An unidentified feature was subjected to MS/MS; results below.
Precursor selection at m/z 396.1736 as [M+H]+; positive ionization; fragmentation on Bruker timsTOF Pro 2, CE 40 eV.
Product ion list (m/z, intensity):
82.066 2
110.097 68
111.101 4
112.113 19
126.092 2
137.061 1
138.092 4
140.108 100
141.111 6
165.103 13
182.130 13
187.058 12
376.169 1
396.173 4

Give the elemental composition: C19H23F2N3O4. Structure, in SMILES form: COc1ccc(Cc2nc(C3CN4CCCCC4CO3)no2)cc1OC(F)F. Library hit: 5-{[3-(difluoromethoxy)-4-methoxyphenyl]methyl}-3-{octahydropyrido[2,1-c][1,4]oxazin-3-yl}-1,2,4-oxadiazole.
